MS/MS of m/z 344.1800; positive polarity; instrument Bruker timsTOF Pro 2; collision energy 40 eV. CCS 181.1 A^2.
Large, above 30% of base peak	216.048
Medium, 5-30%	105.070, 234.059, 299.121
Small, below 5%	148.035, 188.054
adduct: [M+H]+
formula: C19H25N3OS
groups: amide; tertiary amine; benzene ring; piperidine; thiazole
name: N,N-dimethyl-1-{2-[(4-methylphenyl)methyl]-1,3-thiazole-4-carbonyl}piperidin-3-amine
smiles: C1CCC(N(C)C)CN1C(=O)c1csc(Cc2ccc(C)cc2)n1
